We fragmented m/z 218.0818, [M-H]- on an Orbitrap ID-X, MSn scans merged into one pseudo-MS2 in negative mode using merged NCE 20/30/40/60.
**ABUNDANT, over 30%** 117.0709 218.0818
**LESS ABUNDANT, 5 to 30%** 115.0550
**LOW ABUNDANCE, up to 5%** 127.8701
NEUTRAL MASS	219.0895
CANDIDATE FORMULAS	C10H15F2NS (-1.1 ppm), C7H14ClN5O (+1.8 ppm), C12H13NO3 (-2.1 ppm), C6H14N5O2P (+2.6 ppm), C7H13F4NO2 (+3.8 ppm)
FORMULA	C12H13NO3
FRAGMENTS	117.0709 C9H9-, 115.0550 C9H7-
RDBE	7
SMILES	CN1C(=O)CC(C(=O)O)C1c1ccccc1
NAME	1-methyl-5-oxo-2-phenylpyrrolidine-3-carboxylic acid
